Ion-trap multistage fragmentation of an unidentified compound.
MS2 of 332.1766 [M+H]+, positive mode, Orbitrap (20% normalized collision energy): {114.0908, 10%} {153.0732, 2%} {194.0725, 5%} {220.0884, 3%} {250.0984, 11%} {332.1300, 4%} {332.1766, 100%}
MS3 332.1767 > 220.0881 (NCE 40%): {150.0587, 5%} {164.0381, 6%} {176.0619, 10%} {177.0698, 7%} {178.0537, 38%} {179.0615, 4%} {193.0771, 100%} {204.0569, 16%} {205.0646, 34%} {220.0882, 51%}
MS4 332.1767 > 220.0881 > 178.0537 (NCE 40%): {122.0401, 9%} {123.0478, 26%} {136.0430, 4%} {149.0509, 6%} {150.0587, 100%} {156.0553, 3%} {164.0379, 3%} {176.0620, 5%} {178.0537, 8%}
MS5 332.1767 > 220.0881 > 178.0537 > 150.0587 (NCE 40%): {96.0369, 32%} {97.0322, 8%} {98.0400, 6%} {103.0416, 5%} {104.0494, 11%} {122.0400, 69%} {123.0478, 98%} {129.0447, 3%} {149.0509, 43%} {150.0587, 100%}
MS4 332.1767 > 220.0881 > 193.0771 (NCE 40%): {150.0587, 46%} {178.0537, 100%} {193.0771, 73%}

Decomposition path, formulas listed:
C18H23FN3O2+ -(C7H12O)-> C11H11FN3O+ -(C2H4N)-> C9H7FN2O+ -(CO)-> C8H7FN2+
C18H23FN3O2+ -(C7H12O)-> C11H11FN3O+ -(CHN)-> C10H10FN2O+
State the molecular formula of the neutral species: C18H22FN3O2. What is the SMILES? COc1ccc2c(NC3CCOC4(CCCC4)C3)ncnc2c1F.
